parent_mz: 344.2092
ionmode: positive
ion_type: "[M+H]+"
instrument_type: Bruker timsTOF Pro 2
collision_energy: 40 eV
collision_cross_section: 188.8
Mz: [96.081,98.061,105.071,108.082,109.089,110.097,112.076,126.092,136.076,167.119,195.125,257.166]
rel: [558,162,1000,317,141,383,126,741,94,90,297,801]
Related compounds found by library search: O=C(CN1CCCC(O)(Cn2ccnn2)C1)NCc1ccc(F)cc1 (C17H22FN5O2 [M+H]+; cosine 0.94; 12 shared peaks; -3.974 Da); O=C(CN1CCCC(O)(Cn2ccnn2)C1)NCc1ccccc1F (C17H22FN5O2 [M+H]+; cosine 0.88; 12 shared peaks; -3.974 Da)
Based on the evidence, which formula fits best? C18H25N5O2
Major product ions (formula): 257.166 C16H21N2O+; 126.092 C7H12NO+; 105.071 C8H9+
Candidate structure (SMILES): Cc1cccc(CNC(=O)CN2CCCC(O)(Cn3ccnn3)C2)c1
